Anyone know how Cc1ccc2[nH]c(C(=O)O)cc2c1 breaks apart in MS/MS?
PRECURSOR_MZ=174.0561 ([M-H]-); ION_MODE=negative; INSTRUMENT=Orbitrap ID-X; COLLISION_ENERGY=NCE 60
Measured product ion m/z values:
STRONG, >30%: m/z 129.058 [C9H7N-] 130.066 [C9H8N-]
MEDIUM, 5-30%: m/z 115.042 [C8H5N-]
WEAK, <5%: m/z 114.034 [C8H4N-] 161.047 [C9H7NO2-]
